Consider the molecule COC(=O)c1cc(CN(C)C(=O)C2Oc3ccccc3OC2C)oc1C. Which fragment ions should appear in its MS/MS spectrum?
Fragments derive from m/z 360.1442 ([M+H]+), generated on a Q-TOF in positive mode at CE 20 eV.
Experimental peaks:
strong (>30%)	153.0553
medium (5-30%)	121.0292, 149.0604, 192.1024, 208.0973, 220.0973
weak (<5%)	86.0601
